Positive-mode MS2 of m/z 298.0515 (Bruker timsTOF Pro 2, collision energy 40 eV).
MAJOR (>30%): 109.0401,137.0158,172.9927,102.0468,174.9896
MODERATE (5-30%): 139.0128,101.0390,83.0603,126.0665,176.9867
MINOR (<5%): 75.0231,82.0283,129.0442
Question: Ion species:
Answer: [M+H]+
Question: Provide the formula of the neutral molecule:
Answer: C13H13Cl2N3O
Question: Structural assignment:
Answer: CC(NC(=O)c1cnn(C)c1)c1ccc(Cl)c(Cl)c1
